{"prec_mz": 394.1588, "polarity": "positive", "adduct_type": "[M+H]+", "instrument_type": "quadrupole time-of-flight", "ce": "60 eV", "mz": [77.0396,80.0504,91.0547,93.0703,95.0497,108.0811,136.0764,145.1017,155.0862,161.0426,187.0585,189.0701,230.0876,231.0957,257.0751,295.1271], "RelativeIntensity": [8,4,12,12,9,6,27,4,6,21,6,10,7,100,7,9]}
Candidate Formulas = C22H23N3O2S (+1.1 ppm), C16H28ClN3O4S (+6.7 ppm), C18H19N9S (+7.9 ppm), C11H29ClFN7OS2 (-8.2 ppm), C16H28NO8P (-9.5 ppm); 120 CHNOPSFCl formulas within 10 ppm
Formula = C22H23N3O2S
Precursor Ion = C22H24N3O2S+
Fragments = 295.1271 C18H19N2S+; 257.0751 C14H13N2OS+; 231.0957 C13H15N2S+; 136.0764 C8H10NO+; 95.0497 C6H7O+; 93.0703 C7H9+; 91.0547 C7H7+; 77.0396 C6H5+
Rdbe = 13
Smiles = Cc1sc(NC(=O)C23CC4CC(C(=O)N2)C3C4)nc1-c1ccc2c(c1)CCC2
